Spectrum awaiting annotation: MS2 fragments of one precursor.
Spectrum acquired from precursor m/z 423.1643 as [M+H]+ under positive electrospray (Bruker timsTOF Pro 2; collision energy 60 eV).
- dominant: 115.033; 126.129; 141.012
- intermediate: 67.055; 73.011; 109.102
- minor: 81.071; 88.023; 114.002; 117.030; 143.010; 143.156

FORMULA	C18H26N6O2S2
SMILES	Cc1cnc(NC(=O)NCC2CCCC(CNC(=O)Nc3ncc(C)s3)C2)s1
